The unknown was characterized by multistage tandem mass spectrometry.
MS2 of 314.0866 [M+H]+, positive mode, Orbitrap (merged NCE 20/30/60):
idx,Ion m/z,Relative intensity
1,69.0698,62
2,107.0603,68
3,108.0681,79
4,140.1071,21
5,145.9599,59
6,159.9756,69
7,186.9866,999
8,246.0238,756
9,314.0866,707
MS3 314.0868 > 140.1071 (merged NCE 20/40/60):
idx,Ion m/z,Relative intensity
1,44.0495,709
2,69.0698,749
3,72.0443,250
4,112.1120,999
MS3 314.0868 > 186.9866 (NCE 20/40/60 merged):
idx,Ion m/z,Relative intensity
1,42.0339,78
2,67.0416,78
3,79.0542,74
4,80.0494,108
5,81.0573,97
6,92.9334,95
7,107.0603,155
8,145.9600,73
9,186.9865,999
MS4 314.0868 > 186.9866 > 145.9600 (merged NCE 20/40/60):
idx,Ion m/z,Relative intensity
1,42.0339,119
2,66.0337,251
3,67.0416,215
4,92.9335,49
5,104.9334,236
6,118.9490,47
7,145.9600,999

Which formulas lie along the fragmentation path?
C13H21BrN3O+ -(C5H7BrN2)-> C8H14NO+
C13H21BrN3O+ -(C7H13NO)-> C6H8BrN2+ -(C2H3N)-> C4H5BrN+
{"formula": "C13H20BrN3O", "smiles": "Cc1nn(CC(=O)N(C)C2CCCC2)c(C)c1Br"}
